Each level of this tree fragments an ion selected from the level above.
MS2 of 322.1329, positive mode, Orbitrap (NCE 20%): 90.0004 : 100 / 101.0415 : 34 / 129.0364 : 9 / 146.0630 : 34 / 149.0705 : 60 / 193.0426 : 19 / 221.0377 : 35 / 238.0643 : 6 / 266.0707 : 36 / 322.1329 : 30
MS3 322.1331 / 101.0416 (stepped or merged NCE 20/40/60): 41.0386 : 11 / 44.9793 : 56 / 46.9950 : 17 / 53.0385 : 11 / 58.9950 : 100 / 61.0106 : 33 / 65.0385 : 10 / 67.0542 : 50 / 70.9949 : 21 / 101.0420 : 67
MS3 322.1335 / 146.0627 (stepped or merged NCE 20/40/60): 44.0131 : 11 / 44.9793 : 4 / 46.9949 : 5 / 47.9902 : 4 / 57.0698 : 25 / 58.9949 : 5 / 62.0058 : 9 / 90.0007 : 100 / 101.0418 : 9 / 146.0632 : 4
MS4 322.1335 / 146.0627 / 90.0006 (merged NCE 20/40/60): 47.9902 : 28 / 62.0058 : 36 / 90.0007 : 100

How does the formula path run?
C14H20N5O2S+, minus C8H8N4O gives C6H12NOS+, minus C4H8 gives C2H4NOS+
What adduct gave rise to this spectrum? [M+H]+. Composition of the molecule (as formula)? C14H19N5O2S. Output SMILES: COc1ccccc1-n1nnnc1SCC(=O)NC(C)(C)C.
